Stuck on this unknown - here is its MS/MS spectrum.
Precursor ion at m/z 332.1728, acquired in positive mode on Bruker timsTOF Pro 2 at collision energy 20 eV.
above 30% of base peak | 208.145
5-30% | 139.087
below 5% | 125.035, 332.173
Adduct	[M+H]+
Neutral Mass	331.1644
Precursor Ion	C16H22N5O3+
Fragments	208.145 C11H18N3O+, 139.087 C7H11N2O+
Formula	C16H21N5O3
Rdbe	9
Groups	urea; pyridine; pyrrolidine
Smiles	Cc1cc(NC(=O)N2CCC(Oc3cccnc3N(C)C)C2)no1
